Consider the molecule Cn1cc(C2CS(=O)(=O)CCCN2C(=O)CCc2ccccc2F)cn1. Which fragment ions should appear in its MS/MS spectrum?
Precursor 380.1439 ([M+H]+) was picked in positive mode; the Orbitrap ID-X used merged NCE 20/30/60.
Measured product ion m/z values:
| mz | Relative % |
| :-: | :-: |
| 380.144 | 32 |
| 230.096 | 100 |
| 213.069 | 57 |
| 208.113 | 4 |
| 175.054 | 15 |
| 171.022 | 26 |
| 155.027 | 3 |
| 153.012 | 2 |
| 151.055 | 3 |
| 148.043 | 16 |
| 123.060 | 65 |
| 122.027 | 10 |
| 109.076 | 17 |
| 109.045 | 21 |
| 108.068 | 3 |
| 107.060 | 56 |
| 103.054 | 31 |
| 83.060 | 2 |
| 58.065 | 4 |
| 56.049 | 7 |
